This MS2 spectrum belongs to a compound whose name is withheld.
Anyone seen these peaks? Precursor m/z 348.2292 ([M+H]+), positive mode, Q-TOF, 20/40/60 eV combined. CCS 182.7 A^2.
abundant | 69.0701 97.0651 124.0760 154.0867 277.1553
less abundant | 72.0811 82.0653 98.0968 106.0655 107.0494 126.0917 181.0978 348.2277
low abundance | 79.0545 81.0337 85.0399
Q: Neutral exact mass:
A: 347.2209
Q: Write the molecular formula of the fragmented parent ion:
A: C19H30N3O3+
Q: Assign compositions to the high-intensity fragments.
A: 154.0867 C8H12NO2+, 124.0760 C7H10NO+, 97.0651 C6H9O+
Q: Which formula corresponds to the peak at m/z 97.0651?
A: C6H9O+
Q: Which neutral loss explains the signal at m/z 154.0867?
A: C11H18N2O
Q: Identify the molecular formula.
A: C19H29N3O3
Q: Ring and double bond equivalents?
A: 7
Q: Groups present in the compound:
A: amide; tertiary amine; pyrrolidine; furan
Q: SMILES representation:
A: Cc1ccc(C(CNC(=O)CNC(=O)C2CCCC2)N2CCCC2)o1
